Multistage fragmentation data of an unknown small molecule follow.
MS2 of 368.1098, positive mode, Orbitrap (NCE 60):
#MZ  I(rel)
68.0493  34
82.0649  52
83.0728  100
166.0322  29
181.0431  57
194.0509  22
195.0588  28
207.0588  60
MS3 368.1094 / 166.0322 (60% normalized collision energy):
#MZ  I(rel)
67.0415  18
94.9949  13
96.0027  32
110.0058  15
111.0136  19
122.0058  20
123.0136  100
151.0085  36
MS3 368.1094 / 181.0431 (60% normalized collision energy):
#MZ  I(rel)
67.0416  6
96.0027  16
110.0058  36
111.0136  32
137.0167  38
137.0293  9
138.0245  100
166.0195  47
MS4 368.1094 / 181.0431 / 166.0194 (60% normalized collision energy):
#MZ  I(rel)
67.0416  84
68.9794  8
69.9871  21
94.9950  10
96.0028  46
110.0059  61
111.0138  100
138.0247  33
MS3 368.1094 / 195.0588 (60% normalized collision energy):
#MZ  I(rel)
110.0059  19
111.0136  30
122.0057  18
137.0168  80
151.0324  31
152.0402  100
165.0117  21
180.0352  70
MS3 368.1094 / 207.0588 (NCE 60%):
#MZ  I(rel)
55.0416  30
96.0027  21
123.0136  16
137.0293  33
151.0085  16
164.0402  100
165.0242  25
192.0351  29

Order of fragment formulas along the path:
C16H22N3O3S2+, minus C8H14N2O2S gives C8H8NOS+
C16H22N3O3S2+, minus C8H13NO2S gives C8H9N2OS+, minus CH3 gives C7H6N2OS+
C16H22N3O3S2+, minus C7H11NO2S gives C9H11N2OS+
C16H22N3O3S2+, minus C6H11NO2S gives C10H11N2OS+
Adduct: [M+H]+
Formula: C16H21N3O3S2
Name: 2-[4-(cyclopropanesulfonyl)-1,4-diazepan-1-yl]-5-methoxy-1,3-benzothiazole
Smiles: COc1ccc2sc(N3CCCN(S(=O)(=O)C4CC4)CC3)nc2c1
